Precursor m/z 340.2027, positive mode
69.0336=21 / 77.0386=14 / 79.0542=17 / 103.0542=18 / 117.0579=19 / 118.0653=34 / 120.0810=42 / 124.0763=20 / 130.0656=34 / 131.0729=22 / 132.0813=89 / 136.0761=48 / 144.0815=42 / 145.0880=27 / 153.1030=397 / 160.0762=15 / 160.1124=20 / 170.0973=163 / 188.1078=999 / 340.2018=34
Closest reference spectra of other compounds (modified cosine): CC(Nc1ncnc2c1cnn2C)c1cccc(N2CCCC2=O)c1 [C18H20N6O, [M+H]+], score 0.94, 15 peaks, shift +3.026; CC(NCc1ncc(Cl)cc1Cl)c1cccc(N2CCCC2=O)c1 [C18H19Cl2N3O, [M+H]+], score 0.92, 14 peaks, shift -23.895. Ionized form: [M+H]+. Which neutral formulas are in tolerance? C20H25N3O2 (+2.2 ppm), C16H31ClFNO3 (-6.6 ppm), C18H24F3N3 (+9.4 ppm), C10H29N9S2 (-9.8 ppm); 29 CHNOPSFCl formulas within 10 ppm. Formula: C20H25N3O2. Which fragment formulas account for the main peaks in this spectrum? 188.1078 C12H14NO+, 170.0973 C12H12N+, 153.1030 C8H13N2O+, 144.0815 C10H10N+, 136.0761 C8H10NO+, 132.0813 C9H10N+, 120.0810 C8H10N+, 118.0653 C8H8N+. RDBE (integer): 10. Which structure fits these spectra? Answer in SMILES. C(C)(NCc1noc2c1CCCC2)c1cccc(N2CCCC2=O)c1. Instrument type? Bruker timsTOF Pro 2. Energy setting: stepped 20/40/60 eV. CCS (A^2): 182.1.
